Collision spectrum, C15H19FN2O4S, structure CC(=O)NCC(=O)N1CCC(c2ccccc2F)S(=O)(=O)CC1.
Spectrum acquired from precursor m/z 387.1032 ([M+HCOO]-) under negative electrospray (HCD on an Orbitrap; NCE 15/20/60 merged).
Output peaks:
44.998 100
63.962 4 O2S-
64.970 4 HO2S-
82.029 3 C4H4NO-
90.985 5
98.024 4 C4H4NO2-
132.081 5
235.125 14 C13H16FN2O-
257.129 3 C15H17N2O2-
277.135 31 C15H18FN2O2-
341.097 29 C15H18FN2O4S-
